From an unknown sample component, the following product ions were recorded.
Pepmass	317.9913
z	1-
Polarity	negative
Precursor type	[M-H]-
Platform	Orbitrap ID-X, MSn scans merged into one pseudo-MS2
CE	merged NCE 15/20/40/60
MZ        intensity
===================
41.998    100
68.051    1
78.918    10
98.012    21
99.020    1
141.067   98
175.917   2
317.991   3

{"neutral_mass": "318.9990", "precursor_ion": "C10H13BrN3O2S-", "fragments": "141.067 C6H9N2O2-, 98.012 C3H2N2O2-, 78.918 Br-, 41.998 CNO-", "formula": "C10H14BrN3O2S", "rdbe": "5", "smiles": "CC(C)C(NC(=O)Nc1cscc1Br)C(N)=O"}
